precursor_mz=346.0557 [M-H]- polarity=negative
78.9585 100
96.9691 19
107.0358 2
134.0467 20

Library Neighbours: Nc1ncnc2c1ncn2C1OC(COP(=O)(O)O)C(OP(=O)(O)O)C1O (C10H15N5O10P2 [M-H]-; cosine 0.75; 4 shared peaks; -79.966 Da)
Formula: C10H14N5O7P
Fragments: 134.0467 C5H4N5-, 96.9691 H2O4P-, 78.9585 O3P-
Diagnostic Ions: 134.0467 = deprotonated adenine, 96.9691 = dihydrogen phosphate, 78.9585 = metaphosphate
Rdbe: 7
Class: Nucleosides, nucleotides, and analogues > Purine nucleotides > Purine ribonucleotides
Np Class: Carbohydrates / Nucleosides
Name: 5'-adenylic acid
Smiles: Nc1ncnc2c1ncn2C1OC(COP(=O)(O)O)C(O)C1O
Reported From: Homo sapiens, Caenorhabditis elegans, Phaseolus vulgaris, among others
Instrument: Orbitrap ID-X
Collision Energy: 60% (normalized)
